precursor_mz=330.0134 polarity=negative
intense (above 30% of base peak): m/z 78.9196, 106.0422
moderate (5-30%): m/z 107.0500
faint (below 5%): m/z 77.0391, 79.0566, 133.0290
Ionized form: [M-H]-. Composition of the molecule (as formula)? C16H14BrNO2. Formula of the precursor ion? C16H13BrNO2-. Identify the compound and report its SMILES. O=C(Cc1cccc(O)c1)N1CCc2cc(Br)ccc21. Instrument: Bruker timsTOF Pro 2. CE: 60 eV. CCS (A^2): 174.8.
